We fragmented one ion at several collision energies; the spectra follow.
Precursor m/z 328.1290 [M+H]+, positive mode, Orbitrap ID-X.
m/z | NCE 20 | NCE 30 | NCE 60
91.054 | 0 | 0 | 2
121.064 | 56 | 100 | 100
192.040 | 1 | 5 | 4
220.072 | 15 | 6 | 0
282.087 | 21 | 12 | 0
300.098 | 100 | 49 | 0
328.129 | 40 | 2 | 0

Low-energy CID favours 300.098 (C15H14N3O4+), whereas high-energy CID favours 121.064 (C8H9O+).
Elemental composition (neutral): C17H17N3O4. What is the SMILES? c1(C(=O)OCC)c[nH]c2c(cnn2Cc2ccc(OC)cc2)c1=O.
